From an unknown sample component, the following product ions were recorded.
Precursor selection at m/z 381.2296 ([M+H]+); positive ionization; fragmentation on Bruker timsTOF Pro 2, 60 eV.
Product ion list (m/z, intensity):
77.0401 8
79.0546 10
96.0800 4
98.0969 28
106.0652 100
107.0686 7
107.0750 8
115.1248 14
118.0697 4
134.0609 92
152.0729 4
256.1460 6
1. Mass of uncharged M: 380.2212
2. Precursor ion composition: C22H29N4O2+
3. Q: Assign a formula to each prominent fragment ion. 134.0609 C8H8NO+; 106.0652 C7H8N+; 98.0969 C6H12N+
4. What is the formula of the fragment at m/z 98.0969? C6H12N+
5. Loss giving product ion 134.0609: C14H21N3O
6. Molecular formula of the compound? C22H28N4O2
7. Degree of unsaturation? 11
8. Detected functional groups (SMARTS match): amide, pyridine, piperidine
9. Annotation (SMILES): Cc1ccncc1CC(=O)NCC1CCCN(C(=O)Cc2cnccc2C)C1
